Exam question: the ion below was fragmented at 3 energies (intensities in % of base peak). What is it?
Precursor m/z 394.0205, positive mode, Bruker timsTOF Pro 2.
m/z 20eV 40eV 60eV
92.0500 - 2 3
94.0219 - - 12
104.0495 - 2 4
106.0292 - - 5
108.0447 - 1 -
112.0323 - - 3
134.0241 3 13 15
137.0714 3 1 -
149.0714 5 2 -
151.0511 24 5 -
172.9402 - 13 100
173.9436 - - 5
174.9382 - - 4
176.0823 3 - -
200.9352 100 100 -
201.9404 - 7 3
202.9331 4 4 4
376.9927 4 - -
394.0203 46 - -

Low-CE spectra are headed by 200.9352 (C7H3BrFO+); high-CE spectra are headed by 172.9402 (C6H3BrF+).
Adduct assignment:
[M+H]+
What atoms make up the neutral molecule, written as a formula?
C16H13BrFN3O3
Structure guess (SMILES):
C1(c2ocnc2C(N)=O)C2CC1N(C(=O)c1cc(F)ccc1Br)C2
Structure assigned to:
5-[2-(2-bromo-5-fluorobenzoyl)-2-azabicyclo[2.1.1]hexan-5-yl]-1,3-oxazole-4-carboxamide
